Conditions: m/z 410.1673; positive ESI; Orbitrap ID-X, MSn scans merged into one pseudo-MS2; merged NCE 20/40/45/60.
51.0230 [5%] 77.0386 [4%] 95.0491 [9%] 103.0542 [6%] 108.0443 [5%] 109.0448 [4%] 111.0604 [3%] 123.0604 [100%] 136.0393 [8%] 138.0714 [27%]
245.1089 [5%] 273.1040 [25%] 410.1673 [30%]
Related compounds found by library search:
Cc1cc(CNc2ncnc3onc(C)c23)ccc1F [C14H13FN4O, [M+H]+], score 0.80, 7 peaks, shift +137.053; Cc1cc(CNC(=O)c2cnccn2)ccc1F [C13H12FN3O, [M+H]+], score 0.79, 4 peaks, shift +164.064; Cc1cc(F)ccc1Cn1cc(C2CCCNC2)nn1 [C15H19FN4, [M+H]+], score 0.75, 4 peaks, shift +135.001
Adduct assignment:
[M+H]+
Formula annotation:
C23H21F2N3O2
Any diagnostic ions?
109.0448 = fluorobenzyl; 77.0386 = phenyl
Please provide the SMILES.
Cc1cc(CNC(=O)c2cncc(C(=O)NCc3ccc(F)c(C)c3)c2)ccc1F
